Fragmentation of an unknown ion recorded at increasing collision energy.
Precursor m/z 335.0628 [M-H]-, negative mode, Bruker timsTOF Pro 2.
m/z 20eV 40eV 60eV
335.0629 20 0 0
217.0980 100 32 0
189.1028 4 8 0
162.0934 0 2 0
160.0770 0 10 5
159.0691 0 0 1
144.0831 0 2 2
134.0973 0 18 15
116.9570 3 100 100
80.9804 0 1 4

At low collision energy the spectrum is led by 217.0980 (C12H13N2O2-); at high energy, 116.9570 (C4H2ClS-) takes over.
Give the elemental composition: C16H17ClN2O2S. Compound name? 2-[(4-chlorothiophen-2-yl)formamido]-N-(2,4,6-trimethylphenyl)acetamide. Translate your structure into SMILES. Cc1cc(C)c(NC(=O)CNC(=O)c2cc(Cl)cs2)c(C)c1.
